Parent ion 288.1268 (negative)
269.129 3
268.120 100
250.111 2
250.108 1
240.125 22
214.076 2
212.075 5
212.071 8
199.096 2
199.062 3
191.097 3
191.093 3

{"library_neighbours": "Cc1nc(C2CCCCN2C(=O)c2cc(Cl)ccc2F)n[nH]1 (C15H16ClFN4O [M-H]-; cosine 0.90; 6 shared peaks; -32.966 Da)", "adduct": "[M-H]-", "candidate_formulas": "C14H16FN5O (+0.7 ppm), C7H21FN5O4P (+8.8 ppm), C9H22F2N3O3P (-9.0 ppm), C16H19NO4 (+9.2 ppm); 23 CHNOPSFCl formulas within 10 ppm", "formula": "C14H16FN5O", "fragments": "269.129 C14H15N5O-, 268.120 C14H14N5O-, 240.125 C13H14N5-, 212.071 C11H8N4O-, 199.062 C10H7N4O-, 191.093 C9H11N4O-", "neutral_losses": "FH (hydrogen fluoride) to 268.120", "rdbe": "9", "groups": "amide; pyridine; piperidine; aryl fluoride", "smiles": "Cc1nc(C2CCCCN2C(=O)c2ccncc2F)n[nH]1", "instrument": "Bruker timsTOF Pro 2", "collision_energy": "20 eV", "ccs": "166.8"}
